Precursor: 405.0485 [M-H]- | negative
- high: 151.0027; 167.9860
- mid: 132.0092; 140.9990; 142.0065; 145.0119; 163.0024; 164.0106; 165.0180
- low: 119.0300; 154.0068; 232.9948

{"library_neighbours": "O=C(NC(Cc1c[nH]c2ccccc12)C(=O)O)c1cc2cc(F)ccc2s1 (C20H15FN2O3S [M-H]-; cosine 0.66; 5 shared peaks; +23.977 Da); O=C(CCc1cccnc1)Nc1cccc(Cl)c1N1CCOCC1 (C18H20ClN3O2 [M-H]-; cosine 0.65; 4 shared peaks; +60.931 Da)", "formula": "C19H16ClFN2O3S", "fragments": "167.9860 C7H3ClNO2-; 163.0024 C9H4FS-; 151.0027 C8H4FS-; 142.0065 C6H5ClNO-; 132.0092 C7H2NO2-", "smiles": "COc1ccc(Cl)cc1NC(=O)CN(C)C(=O)c1cc2c(F)cccc2s1", "name": "N-(5-chloro-2-methoxyphenyl)-2-[1-(4-fluoro-1-benzothiophen-2-yl)-N-methylformamido]acetamide", "instrument": "Bruker timsTOF Pro 2", "collision_energy": "60 eV", "ccs": "193.2"}
